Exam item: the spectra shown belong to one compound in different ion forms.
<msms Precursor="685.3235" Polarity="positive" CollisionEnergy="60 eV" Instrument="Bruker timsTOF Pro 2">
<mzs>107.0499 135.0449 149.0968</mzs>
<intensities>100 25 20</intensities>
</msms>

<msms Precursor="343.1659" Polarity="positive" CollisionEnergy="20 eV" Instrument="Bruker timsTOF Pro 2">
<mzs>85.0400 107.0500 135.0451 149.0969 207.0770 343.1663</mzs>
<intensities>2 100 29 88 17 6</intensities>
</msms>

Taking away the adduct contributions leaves 342.1581 from 685.3235 as [2M+H]+; 342.1586 from 343.1659 as [M+H]+.
Formula: C19H22N2O4
Fragments: from the [M+H]+ precursor, 207.0770 C10H11N2O3+; 149.0969 C10H13O+; 135.0451 C8H7O2+; 107.0500 C7H7O+
Smiles: c1cc2c(cc1CNC(=O)NCc1ccc(OC(C)C)cc1)OCO2
